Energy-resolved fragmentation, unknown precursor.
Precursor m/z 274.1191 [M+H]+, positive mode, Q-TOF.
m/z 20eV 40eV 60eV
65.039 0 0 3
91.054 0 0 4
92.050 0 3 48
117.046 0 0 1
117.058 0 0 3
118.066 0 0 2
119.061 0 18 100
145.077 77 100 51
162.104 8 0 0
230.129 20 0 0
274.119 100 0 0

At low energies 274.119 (C14H16N3O3+) dominates the spectrum; 119.061 (C7H7N2+) does so at high energies.
Predicted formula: C14H15N3O3
Compound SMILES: Cc1cccn2cc(CNC(=O)C3(C(=O)O)CC3)nc12
Putative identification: 1-[({8-methylimidazo[1,2-a]pyridin-2-yl}methyl)carbamoyl]cyclopropane-1-carboxylic acid
